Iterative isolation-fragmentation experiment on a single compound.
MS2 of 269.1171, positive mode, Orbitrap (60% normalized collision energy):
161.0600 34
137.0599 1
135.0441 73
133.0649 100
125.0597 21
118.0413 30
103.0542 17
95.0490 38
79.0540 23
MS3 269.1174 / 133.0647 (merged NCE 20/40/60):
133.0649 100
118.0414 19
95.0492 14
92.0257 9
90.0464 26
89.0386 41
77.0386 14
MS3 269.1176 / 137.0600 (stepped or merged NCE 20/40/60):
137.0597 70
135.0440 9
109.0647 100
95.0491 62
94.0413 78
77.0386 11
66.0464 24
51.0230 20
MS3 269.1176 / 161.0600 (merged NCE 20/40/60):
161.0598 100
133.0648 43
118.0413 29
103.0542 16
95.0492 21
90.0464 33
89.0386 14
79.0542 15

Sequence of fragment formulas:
C17H17O3+, minus C8H8O2 gives C9H9O+
C17H17O3+, minus C9H8O gives C8H9O2+
C17H17O3+, minus C7H8O gives C10H9O2+
1. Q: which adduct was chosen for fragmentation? [M+H]+
2. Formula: C17H16O3
3. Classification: Chalcones and dihydrochalcones
4. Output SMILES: COc1ccc(C=CC(=O)c2ccc(OC)cc2)cc1
5. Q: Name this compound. 4,4'-Dimethoxychalcone
